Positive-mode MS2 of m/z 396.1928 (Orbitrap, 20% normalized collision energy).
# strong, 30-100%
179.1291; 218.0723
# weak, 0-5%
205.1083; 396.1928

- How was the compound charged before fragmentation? [M+H]+
- Based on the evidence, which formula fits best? C20H22FN7O
- Loss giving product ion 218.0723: C9H14N4
- RDBE: 13
- 2D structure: Cc1cc(NC(=O)N2CCCC(c3ccnc(N)n3)C2)nn1-c1cccc(F)c1
